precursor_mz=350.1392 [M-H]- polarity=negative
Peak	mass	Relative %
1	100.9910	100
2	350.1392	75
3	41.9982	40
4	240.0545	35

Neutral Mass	351.1462
Candidate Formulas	C16H22ClN5O2 (+0.8 ppm), C13H26Cl2F3N3 (+2.5 ppm), C15H30NO2PS2 (+2.6 ppm), C14H18FN7O3 (+2.7 ppm), C14H27ClN3O3P (-3.9 ppm); 31 CHNOPSFCl formulas within 5 ppm
Formula	C16H22ClN5O2
Diagnostic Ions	41.9982 = cyanate
Groups	amide; alcohol; pyrazole; aryl chloride
Smiles	Cc1cc(CC(=O)NC2CC(Cn3cc(Cl)cn3)CC2O)n(C)n1
Instrument	Orbitrap ID-X
Collision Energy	20% (normalized)
